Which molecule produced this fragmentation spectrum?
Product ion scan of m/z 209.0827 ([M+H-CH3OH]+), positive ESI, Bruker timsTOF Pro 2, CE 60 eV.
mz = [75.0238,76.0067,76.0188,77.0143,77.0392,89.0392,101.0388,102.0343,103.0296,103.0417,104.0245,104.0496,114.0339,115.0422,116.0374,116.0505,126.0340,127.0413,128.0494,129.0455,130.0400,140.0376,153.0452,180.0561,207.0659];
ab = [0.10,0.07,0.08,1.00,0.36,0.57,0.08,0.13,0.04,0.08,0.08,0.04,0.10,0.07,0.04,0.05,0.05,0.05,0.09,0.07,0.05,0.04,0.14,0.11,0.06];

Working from [M+H-CH3OH]+: M = 209.0827 + 31.0189 = 240.1016 Da.
At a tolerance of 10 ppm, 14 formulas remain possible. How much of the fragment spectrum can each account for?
C13H12N4O +2.2 ppm, 100%
C10H13FN4O2 -2.6 ppm, 96%
C11H17N2O2P -4.7 ppm, 88%
C12H17ClN2O -5.4 ppm, 79%
Scoring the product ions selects C13H12N4O (mass error +2.2 ppm, RDBE 10).
Given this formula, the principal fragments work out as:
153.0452 C10H5N2+, loss of C2H4N2
102.0343 C7H4N+, loss of C5H5N3
89.0392 C7H5+, loss of C5H4N4
77.0392 C6H5+, loss of C6H4N4; phenyl
77.0143 C4HN2+, loss of C8H8N2
Explained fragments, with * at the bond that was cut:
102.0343 *Cc1cccc(N*)c1
89.0392 *Cc1cccc(*)c1
77.0392 *c1cccc(*)c1
77.0143 *c1cncc(*)n1
Output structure COCc1cccc(Nc2cncc(C#N)n2)c1, formula C13H12N4O.
